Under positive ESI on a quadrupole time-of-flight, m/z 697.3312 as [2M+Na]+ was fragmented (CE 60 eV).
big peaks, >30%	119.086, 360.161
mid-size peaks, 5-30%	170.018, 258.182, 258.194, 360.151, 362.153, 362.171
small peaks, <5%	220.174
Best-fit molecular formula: C18H27NO3S. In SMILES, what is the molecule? Cc1cccc(C)c1CN(CC1CCCO1)C1CCS(=O)(=O)C1.
